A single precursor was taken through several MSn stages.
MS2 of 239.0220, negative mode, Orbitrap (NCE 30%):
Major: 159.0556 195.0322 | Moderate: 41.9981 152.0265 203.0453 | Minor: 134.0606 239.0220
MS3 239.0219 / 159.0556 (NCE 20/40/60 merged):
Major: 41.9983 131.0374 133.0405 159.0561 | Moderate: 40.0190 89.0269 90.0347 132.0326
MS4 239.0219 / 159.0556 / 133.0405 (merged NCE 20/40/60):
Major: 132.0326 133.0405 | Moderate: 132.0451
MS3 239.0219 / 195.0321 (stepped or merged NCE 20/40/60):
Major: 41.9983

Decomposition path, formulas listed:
C10H8ClN2O3-, minus CHClO2 gives C9H7N2O-, minus C2H2 gives C7H5N2O-
C10H8ClN2O3-, minus CO2 gives C9H8ClN2O-
{"adduct": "[M-H]-", "formula": "C10H9ClN2O3", "smiles": "O=C(O)c1ccc(Cl)c(N2CCNC2=O)c1"}
